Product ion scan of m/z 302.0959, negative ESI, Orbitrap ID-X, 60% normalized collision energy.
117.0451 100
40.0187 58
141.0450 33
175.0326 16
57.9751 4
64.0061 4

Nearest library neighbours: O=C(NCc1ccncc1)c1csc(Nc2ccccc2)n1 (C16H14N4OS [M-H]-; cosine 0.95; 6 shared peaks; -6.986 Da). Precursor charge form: [M-H]-. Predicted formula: C15H17N3O2S. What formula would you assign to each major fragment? 175.0326 C9H7N2S-, 40.0187 C2H2N-. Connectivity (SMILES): c1(C(=O)NCC2CCCO2)csc(Nc2ccccc2)n1.
